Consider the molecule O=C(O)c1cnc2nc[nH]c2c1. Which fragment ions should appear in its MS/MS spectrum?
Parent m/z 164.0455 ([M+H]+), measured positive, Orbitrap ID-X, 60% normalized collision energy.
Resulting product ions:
mz[68.0492] = 8
mz[76.0179] = 14
mz[91.0288] = 9
mz[93.0445] = 38
mz[96.0442] = 11
mz[103.0289] = 31 C6H3N2+
mz[118.0399] = 73 C6H4N3+
mz[119.0477] = 7 C6H5N3+
mz[120.0555] = 84 C6H6N3+
mz[121.0395] = 30
mz[136.0505] = 100 C6H6N3O+
mz[164.0456] = 11 C7H6N3O2+
